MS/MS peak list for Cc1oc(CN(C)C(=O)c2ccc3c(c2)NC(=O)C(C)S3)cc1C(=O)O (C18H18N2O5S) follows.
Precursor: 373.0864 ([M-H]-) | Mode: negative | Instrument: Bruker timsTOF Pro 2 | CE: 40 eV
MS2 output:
Dominant (>30%): 177.026 178.033 235.056
Intermediate (5-30%): 93.035 191.030 217.045 219.037 220.034 221.040 233.040 247.055 258.050 260.027 275.050 275.085 285.072 301.102 311.086 329.098
Minor (<5%): 229.045
